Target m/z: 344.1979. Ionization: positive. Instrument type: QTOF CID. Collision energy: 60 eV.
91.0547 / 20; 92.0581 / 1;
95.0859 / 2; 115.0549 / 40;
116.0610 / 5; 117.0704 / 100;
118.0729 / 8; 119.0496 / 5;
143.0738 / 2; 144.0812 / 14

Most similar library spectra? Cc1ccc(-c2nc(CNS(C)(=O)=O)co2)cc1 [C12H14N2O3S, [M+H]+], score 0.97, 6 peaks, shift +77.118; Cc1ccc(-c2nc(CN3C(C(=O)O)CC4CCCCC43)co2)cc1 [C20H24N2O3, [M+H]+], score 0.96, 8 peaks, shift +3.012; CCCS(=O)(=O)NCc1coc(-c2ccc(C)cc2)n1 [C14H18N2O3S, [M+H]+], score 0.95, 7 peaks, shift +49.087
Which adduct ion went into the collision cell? [M+H]+
Neutral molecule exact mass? 343.1896
Which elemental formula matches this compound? C19H25N3O3
Any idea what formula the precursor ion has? C19H26N3O3+
What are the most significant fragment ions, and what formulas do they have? 144.0812 C10H10N+; 91.0547 C7H7+
Structure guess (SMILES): Cc1ccc(-c2nc(CNC(=O)NCCC3CCCCO3)co2)cc1
